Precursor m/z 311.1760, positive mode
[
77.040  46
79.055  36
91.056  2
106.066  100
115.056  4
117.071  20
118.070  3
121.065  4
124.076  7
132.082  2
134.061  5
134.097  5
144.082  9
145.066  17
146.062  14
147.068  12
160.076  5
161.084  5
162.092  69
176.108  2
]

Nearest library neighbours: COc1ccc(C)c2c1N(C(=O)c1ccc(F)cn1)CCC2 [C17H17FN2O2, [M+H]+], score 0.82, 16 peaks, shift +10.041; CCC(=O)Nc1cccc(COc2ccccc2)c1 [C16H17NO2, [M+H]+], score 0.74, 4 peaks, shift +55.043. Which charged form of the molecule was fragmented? [M+H]+. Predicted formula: C19H22N2O2. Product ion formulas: 162.092 C10H12NO+, 117.071 C9H9+, 106.066 C7H8N+, 79.055 C6H7+, 77.040 C6H5+. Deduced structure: CCc1ccnc(C(=O)N2CCCc3c(C)ccc(OC)c32)c1. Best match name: 1-(4-ethylpyridine-2-carbonyl)-8-methoxy-5-methyl-1,2,3,4-tetrahydroquinoline. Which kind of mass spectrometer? Bruker timsTOF Pro 2. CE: 60 eV. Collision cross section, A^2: 170.2.
